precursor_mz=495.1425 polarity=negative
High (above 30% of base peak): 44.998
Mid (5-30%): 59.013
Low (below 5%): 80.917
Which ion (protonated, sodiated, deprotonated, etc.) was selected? [M+HCOO]-
Best-fit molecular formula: C23H27ClO7
Precursor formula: C24H28ClO9-
RDBE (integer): 10
Q: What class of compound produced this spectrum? Organooxygen compounds / Carbohydrates and carbohydrate conjugates
SMILES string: OCC1OC(c2ccc(Cl)c(Cc3ccc(OC4CCOC4)cc3)c2)C(O)C(O)C1O
Assigned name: Empagliflozin
Instrument: Orbitrap ID-X
Collision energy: NCE 60%
